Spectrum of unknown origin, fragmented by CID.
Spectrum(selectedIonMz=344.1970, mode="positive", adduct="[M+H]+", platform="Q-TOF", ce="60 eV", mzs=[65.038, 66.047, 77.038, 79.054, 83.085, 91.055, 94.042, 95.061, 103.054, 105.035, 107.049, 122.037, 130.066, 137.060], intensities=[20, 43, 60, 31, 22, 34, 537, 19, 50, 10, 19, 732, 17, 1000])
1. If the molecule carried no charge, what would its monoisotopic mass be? 343.1896
2. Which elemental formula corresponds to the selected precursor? C19H26N3O3+
3. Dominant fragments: 137.060 C8H9O2+; 122.037 C5H4N3O+; 103.054 C8H7+; 94.042 C4H4N3+; 91.055 C7H7+; 79.054 C6H7+; 77.038 C6H5+; 66.047 C5H6+
4. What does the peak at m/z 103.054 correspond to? C8H7+
5. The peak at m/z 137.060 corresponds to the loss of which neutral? C11H17N3O
6. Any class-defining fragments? 91.055 = benzyl/tropylium; 77.038 = phenyl
7. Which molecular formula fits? C19H25N3O3
8. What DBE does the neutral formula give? 9
9. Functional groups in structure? amide, methoxy, benzene ring, pyrazole
10. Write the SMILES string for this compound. COc1cc(CNC(=O)Cn2cc(C)cn2)ccc1OC1CCCC1
11. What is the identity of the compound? N-{[4-(cyclopentyloxy)-3-methoxyphenyl]methyl}-2-(4-methyl-1H-pyrazol-1-yl)acetamide
